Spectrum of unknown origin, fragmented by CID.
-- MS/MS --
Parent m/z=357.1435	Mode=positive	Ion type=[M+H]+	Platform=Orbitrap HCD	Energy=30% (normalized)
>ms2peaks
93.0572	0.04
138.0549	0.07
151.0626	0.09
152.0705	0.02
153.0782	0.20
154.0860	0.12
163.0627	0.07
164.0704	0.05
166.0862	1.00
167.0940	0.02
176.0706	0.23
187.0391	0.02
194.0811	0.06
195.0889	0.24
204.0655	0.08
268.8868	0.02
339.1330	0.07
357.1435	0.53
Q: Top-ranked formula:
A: C19H20N2O5
Q: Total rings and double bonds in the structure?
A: 11
Q: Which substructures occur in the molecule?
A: amide, lactam, methoxy, benzene ring
Q: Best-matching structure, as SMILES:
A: COc1ccc(NC(=O)COc2cccc3c2CCNC3=O)c(OC)c1
